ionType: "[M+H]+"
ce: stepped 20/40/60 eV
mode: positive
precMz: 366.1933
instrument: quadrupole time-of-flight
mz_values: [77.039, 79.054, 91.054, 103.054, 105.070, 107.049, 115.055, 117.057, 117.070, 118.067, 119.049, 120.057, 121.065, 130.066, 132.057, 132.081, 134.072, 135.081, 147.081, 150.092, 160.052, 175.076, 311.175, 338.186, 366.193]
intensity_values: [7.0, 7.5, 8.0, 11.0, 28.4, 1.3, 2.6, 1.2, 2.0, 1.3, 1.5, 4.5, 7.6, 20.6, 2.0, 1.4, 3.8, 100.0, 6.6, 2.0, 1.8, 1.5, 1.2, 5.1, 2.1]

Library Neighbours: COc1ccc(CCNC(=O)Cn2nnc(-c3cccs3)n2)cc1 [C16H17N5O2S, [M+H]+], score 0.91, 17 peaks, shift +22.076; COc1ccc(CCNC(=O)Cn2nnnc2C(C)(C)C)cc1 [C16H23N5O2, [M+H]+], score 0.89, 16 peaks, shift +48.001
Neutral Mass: 365.1852
Candidate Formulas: C14H29Cl2N7 (-0.3 ppm), C20H23N5O2 (+2.3 ppm), C19H28ClN3O2 (-2.7 ppm), C16H28FNO7 (+2.9 ppm); 40 CHNOPSFCl formulas within 10 ppm
Formula: C20H23N5O2
Diagnostic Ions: 121.065 = methoxybenzyl, 91.054 = benzyl/tropylium, 77.039 = phenyl
Rdbe: 12
Smiles: COc1ccc(CCNC(=O)Cn2nnc(Cc3ccc(C)cc3)n2)cc1
